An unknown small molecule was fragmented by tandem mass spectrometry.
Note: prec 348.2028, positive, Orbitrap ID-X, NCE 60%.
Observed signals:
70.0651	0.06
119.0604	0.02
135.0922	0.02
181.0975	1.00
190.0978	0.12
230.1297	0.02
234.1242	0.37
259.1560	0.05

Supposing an [M+H]+ ion, M works out to 348.2028 - 1.0073 = 347.1955 Da.
Exam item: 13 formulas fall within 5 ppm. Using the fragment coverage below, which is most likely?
C17H25N5O3 -0.6 ppm, 100%
C12H26ClN9O +1.8 ppm, 92%
C11H26N9O2P +2.3 ppm, 93%
Looks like C17H25N5O3 is the answer: fragments fit, -0.6 ppm, RDBE 8.
Key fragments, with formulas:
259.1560 C14H19N4O+, loss of C3H7NO2
234.1242 C12H16N3O2+, loss of C5H10N2O
190.0978 C10H12N3O+, loss of C7H14N2O2
70.0651 C4H8N+, loss of C13H18N4O3
Interpreted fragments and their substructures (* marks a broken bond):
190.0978 *c1ccnc(C(=O)N2CCN(*)CC2)c1
Identified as CCNC(=O)N1CCN(C(=O)c2cc(N3CCOCC3)ccn2)CC1 (molecular formula C17H25N5O3).
